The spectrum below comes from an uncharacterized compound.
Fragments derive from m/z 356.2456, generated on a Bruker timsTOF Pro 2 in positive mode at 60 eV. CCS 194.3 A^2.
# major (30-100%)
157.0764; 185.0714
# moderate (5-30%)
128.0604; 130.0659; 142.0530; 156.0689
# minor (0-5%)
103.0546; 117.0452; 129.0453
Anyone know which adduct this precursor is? [M+H]+
What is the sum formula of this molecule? C20H29N5O
Suggested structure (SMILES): n1cc(C)cn1-c1ccc(C(=O)NCCCN2CCN(CC)CC2)cc1
